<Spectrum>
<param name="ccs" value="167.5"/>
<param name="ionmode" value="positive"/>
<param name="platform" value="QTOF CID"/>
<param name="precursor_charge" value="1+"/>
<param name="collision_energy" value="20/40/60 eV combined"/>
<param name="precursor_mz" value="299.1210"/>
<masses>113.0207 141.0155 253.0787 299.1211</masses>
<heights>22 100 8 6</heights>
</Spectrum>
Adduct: [M+H]+
Neutral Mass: 298.1129
Precursor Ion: C14H17F2N2O3+
Fragments: 253.0787 C12H11F2N2O2+; 141.0155 C7H3F2O+; 113.0207 C6H3F2+
Neutral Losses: C2H6O (ethanol) to 253.0787
Formula: C14H16F2N2O3
Rdbe: 7
Groups: amide, carbamate, benzene ring, piperazine, aryl fluoride
Smiles: CCOC(=O)N1CCN(C(=O)c2ccc(F)cc2F)CC1
